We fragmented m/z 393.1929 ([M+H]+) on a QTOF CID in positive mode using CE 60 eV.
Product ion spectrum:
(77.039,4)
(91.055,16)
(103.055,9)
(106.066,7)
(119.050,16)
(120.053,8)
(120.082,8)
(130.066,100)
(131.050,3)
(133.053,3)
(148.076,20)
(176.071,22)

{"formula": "C22H24N4O3", "smiles": "c1c[nH]c2ccc(CN(CC)C(=O)NC(C)c3ccc4c(c3)NC(=O)CO4)cc12"}
